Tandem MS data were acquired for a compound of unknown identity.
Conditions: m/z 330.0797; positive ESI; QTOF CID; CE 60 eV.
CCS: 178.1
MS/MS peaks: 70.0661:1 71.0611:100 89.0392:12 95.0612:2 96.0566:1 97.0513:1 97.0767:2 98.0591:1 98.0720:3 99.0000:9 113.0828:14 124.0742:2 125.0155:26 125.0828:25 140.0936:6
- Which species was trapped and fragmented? [M+H]+
- Assigned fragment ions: 140.0936 C5H10N5+; 125.0828 C5H9N4+; 125.0155 C7H6Cl+; 113.0828 C4H9N4+; 89.0392 C7H5+
- Determine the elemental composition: C12H16ClN5O2S
- functional_groups: aniline nitrogen, sulfonamide, benzene ring, aryl chloride
- Suggested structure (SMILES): Cc1ccc(S(=O)(=O)NCc2nnc(N(C)C)[nH]2)cc1Cl
